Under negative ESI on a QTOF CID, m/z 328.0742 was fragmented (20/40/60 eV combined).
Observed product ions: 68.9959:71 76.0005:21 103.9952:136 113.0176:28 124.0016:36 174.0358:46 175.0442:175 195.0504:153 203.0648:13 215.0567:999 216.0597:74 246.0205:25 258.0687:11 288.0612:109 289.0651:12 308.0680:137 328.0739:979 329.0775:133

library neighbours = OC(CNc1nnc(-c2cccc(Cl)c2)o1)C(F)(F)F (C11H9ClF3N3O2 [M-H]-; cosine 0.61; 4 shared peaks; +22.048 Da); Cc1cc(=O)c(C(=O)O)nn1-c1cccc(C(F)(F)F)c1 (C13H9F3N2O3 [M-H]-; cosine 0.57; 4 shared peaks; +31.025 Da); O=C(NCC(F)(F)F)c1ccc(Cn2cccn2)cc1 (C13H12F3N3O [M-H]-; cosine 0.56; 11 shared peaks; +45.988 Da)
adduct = [M-H]-
formula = C14H14F3N3OS
smiles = c1(SCc2cccc(C(=O)NCC(F)(F)F)c2)nccn1C
